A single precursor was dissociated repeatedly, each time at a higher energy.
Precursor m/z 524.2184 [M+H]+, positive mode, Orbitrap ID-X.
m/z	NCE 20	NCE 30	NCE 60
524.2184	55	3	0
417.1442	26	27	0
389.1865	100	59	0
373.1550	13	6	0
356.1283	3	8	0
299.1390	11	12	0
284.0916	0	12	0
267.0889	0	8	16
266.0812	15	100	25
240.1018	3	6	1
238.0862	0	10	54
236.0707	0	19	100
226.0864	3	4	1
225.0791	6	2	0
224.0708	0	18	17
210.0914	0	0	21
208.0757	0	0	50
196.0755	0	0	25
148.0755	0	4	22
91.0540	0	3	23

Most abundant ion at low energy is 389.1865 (C24H25N2O3+); at high energy it is 236.0707 (C15H10NO2+).
Fragments: 417.1442 C24H21N2O5+; 389.1865 C24H25N2O3+; 373.1550 C23H21N2O3+; 299.1390 C17H19N2O3+; 284.0916 C16H14NO4+; 267.0889 C16H13NO3+; 266.0812 C16H12NO3+; 238.0862 C15H12NO2+
Formula: C31H29N3O5
Smiles: COc1ccc(C2Nc3cccc(O)c3C(=O)N2Cc2ccccc2)cc1COc1ccc(NC(C)=O)cc1
